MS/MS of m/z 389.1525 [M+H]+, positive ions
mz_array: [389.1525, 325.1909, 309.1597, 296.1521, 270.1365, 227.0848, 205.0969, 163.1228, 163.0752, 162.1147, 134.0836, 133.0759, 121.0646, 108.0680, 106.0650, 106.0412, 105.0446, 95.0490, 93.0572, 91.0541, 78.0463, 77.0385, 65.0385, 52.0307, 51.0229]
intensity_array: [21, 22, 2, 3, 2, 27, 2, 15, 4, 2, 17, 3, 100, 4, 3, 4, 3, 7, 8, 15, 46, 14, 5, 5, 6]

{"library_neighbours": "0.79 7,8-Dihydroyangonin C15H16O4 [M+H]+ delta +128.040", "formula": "C20H24N2O4S", "fragments": "325.1909 C20H25N2O2+; 227.0848 C10H15N2O2S+; 134.0836 C8H10N2+; 121.0646 C8H9O+; 78.0463 C6H6+", "neutral_losses": "O2S (sulfur dioxide) to 325.1909", "rdbe": "10", "smiles": "COc1ccc(CCC(=O)Nc2ccc(N3CCCCS3(=O)=O)cc2)cc1", "instrument": "Orbitrap ID-X, MSn scans merged into one pseudo-MS2", "collision_energy": "stepped or merged NCE 20/30/40/60"}
